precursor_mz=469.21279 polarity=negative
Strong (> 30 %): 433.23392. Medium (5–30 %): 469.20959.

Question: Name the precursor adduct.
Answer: [M+Cl]-
Question: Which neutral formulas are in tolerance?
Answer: C24H30N6O2 (+0.8 ppm), C21H34ClF3N4 (+2.3 ppm), C23H40ClFO2S (+2.8 ppm); 50 CHNOPSFCl formulas within 5 ppm
Question: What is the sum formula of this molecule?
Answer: C24H30N6O2
Question: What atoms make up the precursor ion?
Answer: C24H30ClN6O2-
Question: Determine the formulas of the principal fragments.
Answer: 433.23392 C24H29N6O2-
Question: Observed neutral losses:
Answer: ClH (hydrogen chloride) to 433.23392
Question: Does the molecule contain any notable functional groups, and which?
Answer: amide; alcohol; aniline nitrogen; benzene ring; piperidine; pyrazole; pyrimidine
Question: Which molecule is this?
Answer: CDK12-IN-E9
Question: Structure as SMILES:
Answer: C=CC(=O)Nc1cccc(Nc2cc(N3CCCCC3CCO)nc3c(CC)cnn23)c1
Question: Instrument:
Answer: Orbitrap ID-X
Question: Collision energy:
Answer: NCE 15/20/60 merged
